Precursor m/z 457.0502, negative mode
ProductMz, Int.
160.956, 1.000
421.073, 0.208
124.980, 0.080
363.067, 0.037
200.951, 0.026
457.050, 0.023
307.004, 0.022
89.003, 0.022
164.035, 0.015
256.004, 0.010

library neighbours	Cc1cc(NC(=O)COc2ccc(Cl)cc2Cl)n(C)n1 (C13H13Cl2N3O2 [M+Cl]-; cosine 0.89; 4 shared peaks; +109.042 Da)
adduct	[M+Cl]-
candidate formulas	C20H20Cl2N2O4 (+1.9 ppm), C12H18ClF3N4O7 (-1.9 ppm), C19H14N6O4S (+2.5 ppm), C26H14O6 (+4.2 ppm); 142 CHNOPSFCl formulas within 5 ppm
formula	C20H20Cl2N2O4
fragments	421.073 C20H19Cl2N2O4-; 363.067 C18H17Cl2N2O2-; 160.956 C6H3Cl2O-; 124.980 C6H2ClO-
neutral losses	ClH (hydrogen chloride) to 421.073
smiles	CN1C(=O)C(C)(C)COc2cc(NC(=O)COc3ccc(Cl)cc3Cl)ccc21
instrument	Orbitrap ID-X, MSn scans merged into one pseudo-MS2
collision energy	stepped or merged NCE 15/20/40/60
